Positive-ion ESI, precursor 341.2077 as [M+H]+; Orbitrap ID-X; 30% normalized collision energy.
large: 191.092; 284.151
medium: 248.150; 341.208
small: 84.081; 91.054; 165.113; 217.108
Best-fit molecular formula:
C18H24N6O
Molecular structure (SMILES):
Cc1nc(N2CCN(C)CC2)nc(C)c1NC(=O)Nc1ccccc1
